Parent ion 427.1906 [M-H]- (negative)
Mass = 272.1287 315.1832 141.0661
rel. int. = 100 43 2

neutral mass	428.1979
formula	C23H29ClN4O2
fragments	315.1832 C17H23N4O2-, 272.1287 C14H16N4O2-
smiles	C1CN(c2ccncc2)CCC1CNC(=O)C(NC(=O)c1ccccc1Cl)C(C)C
instrument	Bruker timsTOF Pro 2
collision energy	40 eV
ccs	207.1
